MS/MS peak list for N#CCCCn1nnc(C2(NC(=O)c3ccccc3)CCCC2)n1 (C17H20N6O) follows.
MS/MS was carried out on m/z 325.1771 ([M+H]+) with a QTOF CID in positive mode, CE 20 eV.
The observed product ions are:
mzs = np.array([81.070, 105.034, 122.060, 176.119, 204.125, 325.177])
intensities = np.array([6.7, 16.7, 16.1, 39.2, 100.0, 9.4])
ann = ["", "C7H5O+", "C7H8NO+", "", "C10H14N5+", "C17H21N6O+"]
